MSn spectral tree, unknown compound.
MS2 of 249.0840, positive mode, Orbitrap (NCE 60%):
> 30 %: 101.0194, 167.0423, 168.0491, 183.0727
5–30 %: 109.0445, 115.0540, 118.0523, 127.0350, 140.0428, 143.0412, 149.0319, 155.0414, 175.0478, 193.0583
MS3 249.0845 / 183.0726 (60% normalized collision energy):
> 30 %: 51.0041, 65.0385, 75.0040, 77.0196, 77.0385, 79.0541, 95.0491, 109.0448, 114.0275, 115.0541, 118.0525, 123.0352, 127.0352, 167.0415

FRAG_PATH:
C10H12F3N2O2+, minus CH3FO2 gives C9H9F2N2+
Precursor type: [M+H]+. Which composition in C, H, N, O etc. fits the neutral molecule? C10H11F3N2O2. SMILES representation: CC(C(=O)O)n1nc(C(F)(F)F)cc1C1CC1.
